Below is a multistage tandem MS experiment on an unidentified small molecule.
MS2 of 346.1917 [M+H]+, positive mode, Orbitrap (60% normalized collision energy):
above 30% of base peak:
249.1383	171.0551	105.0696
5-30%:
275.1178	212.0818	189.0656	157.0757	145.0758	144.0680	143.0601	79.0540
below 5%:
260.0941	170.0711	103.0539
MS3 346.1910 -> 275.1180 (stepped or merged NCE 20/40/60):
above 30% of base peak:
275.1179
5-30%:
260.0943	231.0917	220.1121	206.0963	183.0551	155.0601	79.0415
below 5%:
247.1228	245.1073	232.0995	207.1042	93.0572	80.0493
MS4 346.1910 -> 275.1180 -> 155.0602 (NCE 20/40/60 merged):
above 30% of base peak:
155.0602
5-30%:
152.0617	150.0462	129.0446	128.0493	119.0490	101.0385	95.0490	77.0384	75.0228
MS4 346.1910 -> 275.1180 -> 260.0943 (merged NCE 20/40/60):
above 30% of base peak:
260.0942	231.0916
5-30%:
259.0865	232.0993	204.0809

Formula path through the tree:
C22H24N3O+ -(C4H9N)-> C18H15N2O+ -(C8H8O)-> C10H7N2+
C22H24N3O+ -(C4H9N)-> C18H15N2O+ -(CH3)-> C17H12N2O+
Molecular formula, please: C22H23N3O. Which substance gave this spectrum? N-(CYCLOPROPYLMETHYL)-1-[(2-METHYLPHENYL)METHYL]-4-(PYRIDIN-4-YL)-1H-PYRROLE-2-CARBOXAMIDE. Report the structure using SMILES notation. Cc1ccccc1Cn1cc(-c2ccncc2)cc1C(=O)NCC1CC1.
